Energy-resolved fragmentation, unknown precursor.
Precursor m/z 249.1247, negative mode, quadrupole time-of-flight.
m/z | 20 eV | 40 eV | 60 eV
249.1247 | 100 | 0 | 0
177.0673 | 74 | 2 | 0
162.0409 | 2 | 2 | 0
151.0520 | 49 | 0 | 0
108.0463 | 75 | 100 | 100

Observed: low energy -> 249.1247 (C13H17N2O3-) base peak; high energy -> 108.0463 (C6H6NO-) base peak.
{"adduct": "[M-H]-", "formula": "C13H18N2O3", "smiles": "Cc1cc(O)nc(C(=O)NC2CC(O)C2(C)C)c1"}
